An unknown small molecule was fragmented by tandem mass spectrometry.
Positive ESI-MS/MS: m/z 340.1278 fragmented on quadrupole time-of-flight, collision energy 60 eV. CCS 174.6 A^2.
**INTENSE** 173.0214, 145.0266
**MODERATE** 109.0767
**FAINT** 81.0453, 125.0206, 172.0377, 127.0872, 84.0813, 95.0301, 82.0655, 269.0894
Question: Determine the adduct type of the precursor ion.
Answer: [M+H]+
Question: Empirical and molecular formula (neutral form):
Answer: C16H16F3N3O2
Question: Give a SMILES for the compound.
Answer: C(C)(=O)N1CCCC(c2noc(-c3ccc(F)c(C(F)F)c3)n2)C1
